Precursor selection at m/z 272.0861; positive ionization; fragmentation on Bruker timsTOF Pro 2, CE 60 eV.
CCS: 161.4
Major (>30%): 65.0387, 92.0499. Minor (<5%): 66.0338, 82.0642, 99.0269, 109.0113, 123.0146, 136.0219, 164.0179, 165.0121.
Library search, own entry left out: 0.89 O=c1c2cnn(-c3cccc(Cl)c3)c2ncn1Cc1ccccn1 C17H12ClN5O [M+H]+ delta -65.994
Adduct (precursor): [M+H]+
Which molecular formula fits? C14H13N3OS
Which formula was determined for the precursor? C14H14N3OS+
Seeing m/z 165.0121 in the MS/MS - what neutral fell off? C7H9N
Putative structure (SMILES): CCc1cc2c(=O)n(Cc3ccccn3)cnc2s1
